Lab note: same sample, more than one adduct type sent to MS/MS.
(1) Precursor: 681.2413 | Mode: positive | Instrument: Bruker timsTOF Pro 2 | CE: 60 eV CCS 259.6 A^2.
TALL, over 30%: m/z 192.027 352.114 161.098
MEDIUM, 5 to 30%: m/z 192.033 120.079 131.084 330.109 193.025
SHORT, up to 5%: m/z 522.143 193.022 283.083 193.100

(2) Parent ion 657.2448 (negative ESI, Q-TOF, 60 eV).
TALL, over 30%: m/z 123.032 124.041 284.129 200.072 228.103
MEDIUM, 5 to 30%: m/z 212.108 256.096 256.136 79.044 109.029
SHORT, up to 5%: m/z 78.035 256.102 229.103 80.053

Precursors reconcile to 329.1260 from 681.2413 as [2M+Na]+; 329.1260 from 657.2448 as [2M-H]-.
FORMULA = C18H19NO5
FRAGMENTS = from the [2M-H]- precursor, 284.129 C17H18NO3-; 256.136 C16H18NO2-; 228.103 C14H14NO2-; 212.108 C14H14NO-; 124.041 C6H6NO2-
SMILES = c1(C(=O)O)oc(C(=O)NC2CCOc3c2ccc(C)c3C)cc1C
